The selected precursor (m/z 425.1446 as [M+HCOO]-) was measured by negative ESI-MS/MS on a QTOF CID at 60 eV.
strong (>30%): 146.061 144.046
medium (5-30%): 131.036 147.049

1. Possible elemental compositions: C18H19F3N4O2 (+1.0 ppm), C21H21FN4S (-1.8 ppm), C15H26ClFN4O2S (+3.9 ppm), C13H28ClF2N2O4P (+5.4 ppm); 108 CHNOPSFCl formulas within 10 ppm
2. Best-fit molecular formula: C18H19F3N4O2
3. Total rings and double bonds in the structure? 10
4. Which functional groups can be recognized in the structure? amide, lactam, benzene ring, pyrazole, trifluoromethyl
5. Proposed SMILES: Cn1cc(CNC(=O)CCN2C(=O)CCc3ccccc32)c(C(F)(F)F)n1
